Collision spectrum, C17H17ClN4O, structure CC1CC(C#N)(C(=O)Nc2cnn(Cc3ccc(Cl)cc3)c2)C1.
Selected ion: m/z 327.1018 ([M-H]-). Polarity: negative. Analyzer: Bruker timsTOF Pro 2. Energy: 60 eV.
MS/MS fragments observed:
94.0672 [0.19] C6H8N- / 107.0127 [0.33] / 108.0208 [1.00] C4H2N3O-
150.0108 [0.13]
